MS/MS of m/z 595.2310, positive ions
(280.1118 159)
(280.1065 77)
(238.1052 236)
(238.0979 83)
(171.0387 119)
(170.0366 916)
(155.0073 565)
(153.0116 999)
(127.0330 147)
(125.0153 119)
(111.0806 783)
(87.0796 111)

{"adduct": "[2M+H]+", "formula": "C15H20ClNO3", "precursor_ion": "C30H41Cl2N2O6+", "fragments": "238.0979 C13H17ClNO+; 170.0366 C8H9ClNO+; 153.0116 C8H6ClO+; 125.0153 C7H6Cl+; 111.0806 C7H11O+; 87.0796 C5H11O+", "smiles": "C(C)(C)C(C)(CC(=O)O)NC(=O)c1cccc(C)c1Cl", "instrument": "Bruker timsTOF Pro 2", "collision_energy": "60 eV", "ccs": "230.5"}
